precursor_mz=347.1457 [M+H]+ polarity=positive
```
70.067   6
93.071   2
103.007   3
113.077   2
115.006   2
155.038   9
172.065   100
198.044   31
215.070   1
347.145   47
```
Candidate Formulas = C13H26ClF2N2O2P (-1.2 ppm), C18H22F4S (+1.7 ppm), C15H21ClF2N4O (+3.5 ppm), C16H27O4PS (+4.8 ppm), C15H29ClF2S2 (+4.9 ppm); 74 CHNOPSFCl formulas within 10 ppm
Formula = C15H21ClF2N4O
Precursor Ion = C15H22ClF2N4O+
Fragments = 198.044 C8H9ClN3O+; 70.067 C4H8N+
Diagnostic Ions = 70.067 = pyrrolinium (proline/pyrrolidine immonium)
Smiles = O=C(NC1CCC(C(F)F)CC1)N1CCC(n2cc(Cl)cn2)C1
Instrument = Bruker timsTOF Pro 2
Collision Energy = stepped 20/40/60 eV
Ccs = 181.6
